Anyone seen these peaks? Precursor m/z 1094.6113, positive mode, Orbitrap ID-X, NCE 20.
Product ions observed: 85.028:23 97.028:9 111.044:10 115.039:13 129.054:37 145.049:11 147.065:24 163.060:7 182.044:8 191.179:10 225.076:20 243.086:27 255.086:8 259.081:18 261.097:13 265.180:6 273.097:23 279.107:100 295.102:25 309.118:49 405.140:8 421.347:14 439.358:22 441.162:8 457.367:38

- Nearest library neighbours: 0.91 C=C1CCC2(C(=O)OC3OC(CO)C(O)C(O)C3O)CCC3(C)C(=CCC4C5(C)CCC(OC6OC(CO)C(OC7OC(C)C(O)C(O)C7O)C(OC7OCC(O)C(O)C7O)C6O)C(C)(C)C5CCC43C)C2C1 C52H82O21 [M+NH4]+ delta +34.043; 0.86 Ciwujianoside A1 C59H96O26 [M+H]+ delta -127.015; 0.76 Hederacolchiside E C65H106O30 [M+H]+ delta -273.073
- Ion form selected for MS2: [M+NH4]+
- What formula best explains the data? C53H88O22
- Identify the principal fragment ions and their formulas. 457.367 C30H49O3+; 309.118 C12H21O9+; 279.107 C11H19O8+; 243.086 C11H15O6+; 129.054 C6H9O3+
- What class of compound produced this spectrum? Lipids and lipid-like molecules > Prenol lipids > Triterpenoids
- Compound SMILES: CC1OC(OC2C(OC3COC(OC4CCC5(C)C(CCC6(C)C5CCC57OCC8(CCC(C)(CO)CC85)C(O)CC67C)C4(C)C)C(OC4OC(CO)C(O)C(O)C4O)C3O)OC(CO)C(O)C2O)C(O)C(O)C1O
- Can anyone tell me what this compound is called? ardisicrenoside A
- Where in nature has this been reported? Ardisia japonica, Ardisia crenata, Ardisia mamillata
